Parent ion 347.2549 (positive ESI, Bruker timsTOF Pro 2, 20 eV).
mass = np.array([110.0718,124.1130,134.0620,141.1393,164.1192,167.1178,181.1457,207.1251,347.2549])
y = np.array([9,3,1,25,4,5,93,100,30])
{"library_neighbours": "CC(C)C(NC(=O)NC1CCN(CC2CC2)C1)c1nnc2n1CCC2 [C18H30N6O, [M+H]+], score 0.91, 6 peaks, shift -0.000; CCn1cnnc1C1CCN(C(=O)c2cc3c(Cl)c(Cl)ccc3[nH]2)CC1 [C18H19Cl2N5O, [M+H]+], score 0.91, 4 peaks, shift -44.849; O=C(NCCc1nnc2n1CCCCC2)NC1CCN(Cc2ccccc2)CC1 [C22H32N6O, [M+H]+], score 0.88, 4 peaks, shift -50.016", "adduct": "[M+H]+", "formula": "C18H30N6O", "name": "1-(1-cyclopropylpiperidin-4-yl)-3-(2-methyl-1-{5H,6H,7H-pyrrolo[2,1-c][1,2,4]triazol-3-yl}propyl)urea", "smiles": "CC(C)C(NC(=O)NC1CCN(C2CC2)CC1)c1nnc2n1CCC2"}
